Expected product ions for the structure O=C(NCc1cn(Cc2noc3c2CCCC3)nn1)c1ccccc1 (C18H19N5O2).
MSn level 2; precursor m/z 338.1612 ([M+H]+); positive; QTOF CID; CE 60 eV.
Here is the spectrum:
0-5%: 80.050 91.054 93.057
5-30%: 79.054 104.050 130.066
30-100%: 77.039 105.034
